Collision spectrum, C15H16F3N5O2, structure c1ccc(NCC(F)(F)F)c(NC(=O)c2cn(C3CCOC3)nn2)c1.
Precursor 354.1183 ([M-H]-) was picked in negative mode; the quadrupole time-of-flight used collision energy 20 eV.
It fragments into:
mz,intensity
286.1003,999
173.0524,554
266.0936,553
195.0440,427
215.0458,125
238.0986,90
354.1179,89
172.0506,82
Collision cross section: 186.0
